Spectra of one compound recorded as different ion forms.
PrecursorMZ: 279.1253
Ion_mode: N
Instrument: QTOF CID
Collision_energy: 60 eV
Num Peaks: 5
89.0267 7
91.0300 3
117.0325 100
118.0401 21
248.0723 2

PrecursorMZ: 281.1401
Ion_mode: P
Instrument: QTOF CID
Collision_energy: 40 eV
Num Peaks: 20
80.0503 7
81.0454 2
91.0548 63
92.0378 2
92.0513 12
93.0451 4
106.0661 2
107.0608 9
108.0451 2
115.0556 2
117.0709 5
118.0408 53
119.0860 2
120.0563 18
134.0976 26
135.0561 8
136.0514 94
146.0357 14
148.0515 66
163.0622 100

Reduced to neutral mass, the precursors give 280.1326 from 279.1253 as [M-H]-; 280.1328 from 281.1401 as [M+H]+.
- Molecular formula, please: C16H16N4O
- Which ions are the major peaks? from the [M-H]- precursor, 118.0401 C6H4N3-
- Identity: N-[(1S)-1-phenylpropyl]-1H-pyrazolo[3,4-b]pyridine-5-carboxamide
- Structure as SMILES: CCC(NC(=O)c1cnc2[nH]ncc2c1)c1ccccc1
